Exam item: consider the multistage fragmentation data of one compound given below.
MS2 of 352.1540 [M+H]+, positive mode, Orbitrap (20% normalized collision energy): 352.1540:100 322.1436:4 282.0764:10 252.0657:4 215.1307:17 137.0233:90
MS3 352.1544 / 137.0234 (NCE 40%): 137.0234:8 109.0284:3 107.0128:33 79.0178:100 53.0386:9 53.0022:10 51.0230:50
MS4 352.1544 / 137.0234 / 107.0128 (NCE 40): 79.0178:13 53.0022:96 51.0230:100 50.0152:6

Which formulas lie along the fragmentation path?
C21H22NO4+, minus C14H17NO gives C7H5O3+, minus CH2O gives C6H3O2+
formula: C21H21NO4
smiles: CCCCCN1C(=O)C2(COc3cc4c(cc32)OCO4)c2ccccc21
